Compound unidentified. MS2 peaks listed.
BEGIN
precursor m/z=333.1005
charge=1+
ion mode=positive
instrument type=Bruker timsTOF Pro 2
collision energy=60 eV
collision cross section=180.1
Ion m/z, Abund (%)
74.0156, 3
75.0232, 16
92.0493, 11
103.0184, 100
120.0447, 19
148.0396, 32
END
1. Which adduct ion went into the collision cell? [M+H]+
2. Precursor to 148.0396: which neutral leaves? C9H12ClNO
3. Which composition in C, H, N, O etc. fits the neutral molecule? C17H17ClN2O3
4. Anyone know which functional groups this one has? amide; benzene ring; aryl chloride
5. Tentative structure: CC(CNC(=O)c1ccc(C(N)=O)cc1)Oc1ccccc1Cl
